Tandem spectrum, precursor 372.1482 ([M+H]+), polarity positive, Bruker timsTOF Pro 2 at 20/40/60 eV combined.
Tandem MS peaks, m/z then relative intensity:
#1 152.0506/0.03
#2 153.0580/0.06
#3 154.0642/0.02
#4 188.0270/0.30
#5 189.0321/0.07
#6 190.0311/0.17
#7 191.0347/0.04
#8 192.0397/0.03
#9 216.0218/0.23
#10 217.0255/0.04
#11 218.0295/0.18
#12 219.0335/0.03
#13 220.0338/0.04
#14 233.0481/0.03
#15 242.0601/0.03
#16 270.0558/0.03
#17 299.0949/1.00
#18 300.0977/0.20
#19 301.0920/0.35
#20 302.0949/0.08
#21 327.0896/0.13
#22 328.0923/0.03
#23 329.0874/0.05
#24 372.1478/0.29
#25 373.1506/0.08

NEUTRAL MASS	371.1401
NEUTRAL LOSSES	C2H7N (dimethylamine or ethylamine) to 327.0896
FORMULA	C20H22ClN3O2
RDBE	11
SMILES	CCNC(=O)C1(NC(=O)c2cncc(-c3ccc(Cl)cc3)c2)CCCC1
